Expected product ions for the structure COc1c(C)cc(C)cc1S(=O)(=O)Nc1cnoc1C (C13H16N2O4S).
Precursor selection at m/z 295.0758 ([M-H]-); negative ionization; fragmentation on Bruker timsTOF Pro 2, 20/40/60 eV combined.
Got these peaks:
mz|Relative|assignment
120.059|10.7|C8H8O-
135.082|17.5|C9H11O-
199.044|100.0|C9H11O3S-
